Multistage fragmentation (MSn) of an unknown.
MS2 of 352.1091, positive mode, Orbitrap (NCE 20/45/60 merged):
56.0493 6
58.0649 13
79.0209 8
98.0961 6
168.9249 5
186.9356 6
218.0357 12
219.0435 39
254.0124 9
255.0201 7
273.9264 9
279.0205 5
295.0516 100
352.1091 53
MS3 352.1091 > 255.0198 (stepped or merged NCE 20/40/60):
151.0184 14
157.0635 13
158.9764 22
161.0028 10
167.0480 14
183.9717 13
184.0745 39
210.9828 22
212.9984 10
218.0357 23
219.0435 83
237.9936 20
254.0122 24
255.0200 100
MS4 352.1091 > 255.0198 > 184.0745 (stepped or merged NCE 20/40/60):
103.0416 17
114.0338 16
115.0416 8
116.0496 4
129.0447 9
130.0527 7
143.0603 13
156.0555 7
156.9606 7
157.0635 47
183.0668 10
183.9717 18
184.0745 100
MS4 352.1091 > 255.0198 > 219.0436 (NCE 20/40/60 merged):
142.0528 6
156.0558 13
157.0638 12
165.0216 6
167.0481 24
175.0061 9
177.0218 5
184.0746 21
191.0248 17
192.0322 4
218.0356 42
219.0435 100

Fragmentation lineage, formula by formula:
C16H20Cl2N5+ -(C6H11N)-> C10H9Cl2N4+ -(Cl2H)-> C10H8N4+
C16H20Cl2N5+ -(C6H11N)-> C10H9Cl2N4+ -(ClH)-> C10H8ClN4+
ADDUCT	[M+H]+
FORMULA	C16H19Cl2N5
CLASS	Organoheterocyclic compounds > Diazines > Pyrimidines and pyrimidine derivatives
SMILES	c1(N)nc(N2CC(C)NC(C)C2)ncc1-c1cccc(Cl)c1Cl
